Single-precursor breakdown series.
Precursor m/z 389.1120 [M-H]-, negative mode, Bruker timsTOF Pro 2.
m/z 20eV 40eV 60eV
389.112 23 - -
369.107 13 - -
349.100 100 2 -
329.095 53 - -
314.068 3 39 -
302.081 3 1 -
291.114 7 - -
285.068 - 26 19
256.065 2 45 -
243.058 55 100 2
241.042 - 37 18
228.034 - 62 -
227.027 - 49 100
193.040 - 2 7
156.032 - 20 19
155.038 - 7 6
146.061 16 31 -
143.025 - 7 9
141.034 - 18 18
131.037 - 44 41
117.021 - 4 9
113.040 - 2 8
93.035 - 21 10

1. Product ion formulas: 369.107 C20H15F2N2O3-, 349.100 C20H14FN2O3-, 329.095 C20H13N2O3-, 314.068 C17H9F3N2O-, 256.065 C14H9FN2O2-, 156.032 C9H4N2O-, 146.061 C9H8NO-, 141.034 C10H5O-
2. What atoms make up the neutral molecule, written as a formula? C20H17F3N2O3
3. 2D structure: COc1cc(CNC(=O)C2Cc3ccccc3OC2C(F)(F)F)ccc1C#N
